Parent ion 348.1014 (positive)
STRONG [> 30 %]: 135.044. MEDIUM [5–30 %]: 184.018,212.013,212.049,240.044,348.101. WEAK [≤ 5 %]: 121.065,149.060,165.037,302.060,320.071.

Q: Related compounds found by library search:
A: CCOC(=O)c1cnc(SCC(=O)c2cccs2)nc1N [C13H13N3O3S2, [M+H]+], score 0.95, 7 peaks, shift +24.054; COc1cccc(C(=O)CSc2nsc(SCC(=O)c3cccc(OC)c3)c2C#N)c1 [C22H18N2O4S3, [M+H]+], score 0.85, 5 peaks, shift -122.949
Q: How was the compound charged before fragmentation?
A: [M+H]+
Q: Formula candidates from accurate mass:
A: C16H17N3O4S (+0.4 ppm), C11H18ClN7O2S (+2.9 ppm), C8H17Cl2F2N9 (-3.1 ppm); 46 CHNOPSFCl formulas within 5 ppm
Q: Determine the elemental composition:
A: C16H17N3O4S
Q: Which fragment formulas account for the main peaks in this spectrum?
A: 240.044 C9H10N3O3S+; 212.013 C7H6N3O3S+; 135.044 C8H7O2+
Q: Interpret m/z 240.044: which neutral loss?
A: C7H8O
Q: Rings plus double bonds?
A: 10
Q: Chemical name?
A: ethyl 4-amino-2-({2-[4-(methyloxy)phenyl]-2-oxoethyl}sulfanyl)pyrimidine-5-carboxylate
Q: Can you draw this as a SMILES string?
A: O(CC)C(=O)c1cnc(SCC(=O)c2ccc(OC)cc2)nc1N
Q: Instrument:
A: Orbitrap ID-X
Q: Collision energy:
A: 30% (normalized)
